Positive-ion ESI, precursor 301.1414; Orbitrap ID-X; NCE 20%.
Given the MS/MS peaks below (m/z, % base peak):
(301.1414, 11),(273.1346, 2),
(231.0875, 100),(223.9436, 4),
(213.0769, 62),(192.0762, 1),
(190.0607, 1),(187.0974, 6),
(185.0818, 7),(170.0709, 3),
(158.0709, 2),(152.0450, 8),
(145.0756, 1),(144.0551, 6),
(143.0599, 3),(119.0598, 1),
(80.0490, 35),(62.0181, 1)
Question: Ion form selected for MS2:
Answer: [M+H]+
Question: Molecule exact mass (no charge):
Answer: 300.1335
Question: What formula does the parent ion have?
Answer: C14H17N6O2+
Question: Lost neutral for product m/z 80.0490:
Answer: C9H11N5O2
Question: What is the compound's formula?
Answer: C14H16N6O2
Question: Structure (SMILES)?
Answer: CC1=C(C(=O)OC(C)C)C(c2cccnc2)n2nnnc2N1
